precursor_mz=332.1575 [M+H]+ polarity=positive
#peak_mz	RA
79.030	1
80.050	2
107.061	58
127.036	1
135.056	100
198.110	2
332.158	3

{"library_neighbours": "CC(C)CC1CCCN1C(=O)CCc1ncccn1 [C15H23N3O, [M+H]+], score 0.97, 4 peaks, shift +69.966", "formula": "C18H19F2N3O", "fragments": "135.056 C7H7N2O+", "smiles": "C1CCCC(c2ccc(F)cc2F)N1C(=O)CCc1ncccn1", "instrument": "Bruker timsTOF Pro 2", "collision_energy": "stepped 20/40/60 eV", "ccs": "175.3"}
